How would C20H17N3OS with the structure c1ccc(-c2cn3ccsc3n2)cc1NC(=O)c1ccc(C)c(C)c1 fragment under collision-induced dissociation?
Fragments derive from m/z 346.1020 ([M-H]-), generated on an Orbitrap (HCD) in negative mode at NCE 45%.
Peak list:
41.9980	0.149 <CNO->
57.9753	0.034
182.0359	0.032
207.0428	0.032
208.0505	0.503
213.0119	0.089
240.0226	1.000 <C12H6N3OS->
346.1010	0.800 <C20H16N3OS->
